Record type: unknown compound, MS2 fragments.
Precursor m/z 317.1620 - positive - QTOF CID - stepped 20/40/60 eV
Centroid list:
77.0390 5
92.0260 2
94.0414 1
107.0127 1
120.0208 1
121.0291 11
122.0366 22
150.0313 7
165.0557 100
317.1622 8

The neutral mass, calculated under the [M+H]+ assumption, is 317.1620 - 1.0073 = 316.1547 Da.
For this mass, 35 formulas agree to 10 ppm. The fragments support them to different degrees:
C13H21FN4O4 +0.1 ppm, 100%
C14H25N2O4P -1.5 ppm, 100%
C9H20N10OS +1.6 ppm, 100%
C16H20N4O3 +3.7 ppm, 100%
Candidate C16H20N4O3 preferred (+3.7 ppm, RDBE 9); candidates such as C13H21FN4O4 achieve the same coverage only with more heteroatom kinds.
Explaining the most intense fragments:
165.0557 C9H9O3+, loss of C7H12N4
122.0366 C5H4N3O+, loss of C11H17NO2
121.0291 C7H5O2+, loss of C9H16N4O
77.0390 C6H5+, loss of C10H16N4O3; phenyl
Give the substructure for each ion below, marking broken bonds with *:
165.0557 *C(=O)c1cccc(OC)c1OC
Everything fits 1-(2,3-dimethoxybenzoyl)-2-(1H-1,2,4-triazol-3-yl)piperidine, C16H20N4O3, SMILES COc1cccc(C(=O)N2CCCCC2c2nc[nH]n2)c1OC.
